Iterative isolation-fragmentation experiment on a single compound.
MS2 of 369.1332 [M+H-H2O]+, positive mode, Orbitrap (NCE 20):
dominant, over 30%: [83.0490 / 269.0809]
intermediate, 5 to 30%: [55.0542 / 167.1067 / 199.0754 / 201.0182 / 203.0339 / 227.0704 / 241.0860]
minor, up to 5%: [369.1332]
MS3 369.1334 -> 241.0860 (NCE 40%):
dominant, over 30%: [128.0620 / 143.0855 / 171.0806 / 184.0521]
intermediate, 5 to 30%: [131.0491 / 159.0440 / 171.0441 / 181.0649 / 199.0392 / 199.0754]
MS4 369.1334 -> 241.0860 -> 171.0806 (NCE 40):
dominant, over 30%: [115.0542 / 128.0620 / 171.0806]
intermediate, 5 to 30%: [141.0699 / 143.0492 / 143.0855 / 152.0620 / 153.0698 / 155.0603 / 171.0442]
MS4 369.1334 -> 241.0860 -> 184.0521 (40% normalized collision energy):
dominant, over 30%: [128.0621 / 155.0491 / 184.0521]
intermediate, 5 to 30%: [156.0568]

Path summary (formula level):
C21H21O6+ -(C6H8O3)-> C15H13O3+ -(C3H5O)-> C12H8O2+
formula	C21H22O7
smiles	CC=C(C)C(=O)OC(C)(C)C(O)COc1c2occc2cc2ccc(=O)oc12
